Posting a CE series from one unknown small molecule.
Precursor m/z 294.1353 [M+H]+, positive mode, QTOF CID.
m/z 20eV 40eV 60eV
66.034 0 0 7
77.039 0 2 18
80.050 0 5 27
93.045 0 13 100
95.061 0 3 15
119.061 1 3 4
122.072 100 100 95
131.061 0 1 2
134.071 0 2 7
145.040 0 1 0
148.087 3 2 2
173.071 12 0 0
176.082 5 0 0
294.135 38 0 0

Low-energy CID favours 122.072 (C6H8N3+), whereas high-energy CID favours 93.045 (C5H5N2+).
1. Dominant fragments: 173.071 C10H9N2O+, 122.072 C6H8N3+, 95.061 C5H7N2+, 93.045 C5H5N2+, 77.039 C6H5+
2. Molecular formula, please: C16H15N5O
3. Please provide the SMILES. Cc1ccnc(N2CC(c3nc(-c4ccccc4)no3)C2)n1
